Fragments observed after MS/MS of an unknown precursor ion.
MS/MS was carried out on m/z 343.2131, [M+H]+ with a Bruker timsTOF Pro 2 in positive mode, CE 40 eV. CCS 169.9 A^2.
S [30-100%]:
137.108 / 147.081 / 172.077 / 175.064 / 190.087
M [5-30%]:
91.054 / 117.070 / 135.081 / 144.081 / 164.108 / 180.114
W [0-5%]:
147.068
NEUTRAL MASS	342.2056
PRECURSOR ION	C19H27N4O2+
FORMULA	C19H26N4O2
SMILES	COc1cccc2c1CCN(C(=O)NCCc1c(C)nn(C)c1C)C2
NAME	5-methoxy-N-[2-(1,3,5-trimethyl-1H-pyrazol-4-yl)ethyl]-1,2,3,4-tetrahydroisoquinoline-2-carboxamide
